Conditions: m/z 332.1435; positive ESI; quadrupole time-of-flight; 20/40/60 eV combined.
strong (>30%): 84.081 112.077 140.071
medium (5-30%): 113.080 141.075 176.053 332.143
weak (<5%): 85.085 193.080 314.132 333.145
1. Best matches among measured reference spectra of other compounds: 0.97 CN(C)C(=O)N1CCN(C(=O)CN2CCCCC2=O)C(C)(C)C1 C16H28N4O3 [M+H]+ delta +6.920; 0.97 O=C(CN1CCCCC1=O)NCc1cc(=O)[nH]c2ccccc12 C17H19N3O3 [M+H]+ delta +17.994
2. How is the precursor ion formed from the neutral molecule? [M+H]+
3. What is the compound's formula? C17H21N3O2S
4. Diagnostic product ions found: 84.081 = tetrahydropyridinium (piperidine type)
5. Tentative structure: O=C(CN1CCCCC1=O)NCCCc1nc2ccccc2s1
